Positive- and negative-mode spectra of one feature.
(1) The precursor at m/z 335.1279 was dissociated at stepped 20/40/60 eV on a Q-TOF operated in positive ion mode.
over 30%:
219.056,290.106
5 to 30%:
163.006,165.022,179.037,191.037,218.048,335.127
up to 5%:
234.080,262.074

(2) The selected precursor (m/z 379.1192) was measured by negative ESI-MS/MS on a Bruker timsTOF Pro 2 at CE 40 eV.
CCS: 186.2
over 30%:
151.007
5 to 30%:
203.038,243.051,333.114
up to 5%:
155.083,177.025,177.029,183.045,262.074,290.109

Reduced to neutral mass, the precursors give 334.1206 from 335.1279 as [M+H]+, 334.1210 from 379.1192 as [M+HCOO]-.
Formula	C16H19ClN4O2
Fragments	from the [M+H]+ precursor, 290.106 C15H17ClN3O+; 191.037 C10H8ClN2+; 179.037 C9H8ClN2+; 165.022 C8H6ClN2+; 163.006 C8H4ClN2+
Smiles	N#Cc1c(Cl)cccc1N1CCN(C2(C(N)=O)CCOC2)CC1
Name	3-[4-(3-chloro-2-cyanophenyl)piperazin-1-yl]oxolane-3-carboxamide
